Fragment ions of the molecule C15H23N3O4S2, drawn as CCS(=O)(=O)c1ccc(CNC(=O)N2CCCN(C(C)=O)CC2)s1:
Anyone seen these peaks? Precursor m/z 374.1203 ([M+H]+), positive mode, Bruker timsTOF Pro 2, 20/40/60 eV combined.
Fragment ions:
intense at m/z 101.108 [C5H13N2+],113.006,127.087 [C6H11N2O+],143.118 [C7H15N2O+],189.004 [C7H9O2S2+],374.121 [C15H24N3O4S2+].
moderate at m/z 77.006 [C2H5OS+],84.081 [C5H10N+],85.011 [C4H5S+],100.076 [C5H10NO+],138.001 [C6H4NOS+],169.097 [C8H13N2O2+],280.112 [C13H18N3O2S+].
faint at m/z 99.056 [C4H7N2O+],99.092 [C5H11N2+],126.092 [C7H12NO+],198.124 [C9H16N3O2+],237.106,332.111 [C13H22N3O3S2+].
CCS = 174.4
